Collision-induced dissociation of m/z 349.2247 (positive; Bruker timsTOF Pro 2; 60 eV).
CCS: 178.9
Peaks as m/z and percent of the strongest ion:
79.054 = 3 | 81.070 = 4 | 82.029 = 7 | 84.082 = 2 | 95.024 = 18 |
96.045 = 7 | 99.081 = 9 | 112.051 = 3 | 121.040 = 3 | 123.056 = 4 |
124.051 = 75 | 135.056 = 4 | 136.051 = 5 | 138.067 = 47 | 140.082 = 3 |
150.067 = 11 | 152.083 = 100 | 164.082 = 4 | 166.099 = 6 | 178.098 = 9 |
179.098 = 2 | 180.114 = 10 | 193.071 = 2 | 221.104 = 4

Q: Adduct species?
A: [M+H]+
Q: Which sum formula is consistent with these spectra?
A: C18H28N4O3
Q: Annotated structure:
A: C1CCOC(C)C1C(=O)N1CCCN(c2nccc(OCC)n2)CC1
Q: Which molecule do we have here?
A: 1-(4-ethoxypyrimidin-2-yl)-4-(2-methyloxane-3-carbonyl)-1,4-diazepane
